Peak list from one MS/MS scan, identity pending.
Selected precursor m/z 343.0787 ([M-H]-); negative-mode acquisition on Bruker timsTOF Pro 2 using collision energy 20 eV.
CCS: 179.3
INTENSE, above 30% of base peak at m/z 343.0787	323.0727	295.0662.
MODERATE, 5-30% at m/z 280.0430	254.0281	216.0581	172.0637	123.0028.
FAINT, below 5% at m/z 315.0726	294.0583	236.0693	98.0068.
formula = C15H13FN6OS
smiles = Cc1ncc(C(=O)Nc2cc(-n3nnnc3C3CC3)ccc2F)s1
name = N-[5-(5-cyclopropyl-1H-1,2,3,4-tetrazol-1-yl)-2-fluorophenyl]-2-methyl-1,3-thiazole-5-carboxamide
